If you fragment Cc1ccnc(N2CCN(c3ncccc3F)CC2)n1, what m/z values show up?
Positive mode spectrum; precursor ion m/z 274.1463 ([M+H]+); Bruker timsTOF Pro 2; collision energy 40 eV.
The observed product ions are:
[139.0672: 100% = C7H8FN2+, 136.0878: 75% = C7H10N3+, 112.0563: 13%, 93.0460: 11% = C5H5N2+, 119.0613: 10% = C7H7N2+, 96.0251: 10% = C5H3FN+, 113.0526: 8% = C5H6FN2+, 162.1035: 7% = C9H12N3+]
